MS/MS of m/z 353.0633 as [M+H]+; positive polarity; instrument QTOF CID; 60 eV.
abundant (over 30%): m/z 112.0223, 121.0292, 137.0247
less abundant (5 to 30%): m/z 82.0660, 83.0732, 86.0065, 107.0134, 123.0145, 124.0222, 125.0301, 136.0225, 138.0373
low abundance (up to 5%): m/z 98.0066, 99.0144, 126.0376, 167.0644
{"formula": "C15H16N2O4S2", "name": "1-(1,3-dioxaindane-5-sulfonyl)-3-(1,3-thiazol-2-yl)piperidine", "smiles": "O=S(=O)(c1ccc2c(c1)OCO2)N1CCCC(c2nccs2)C1"}
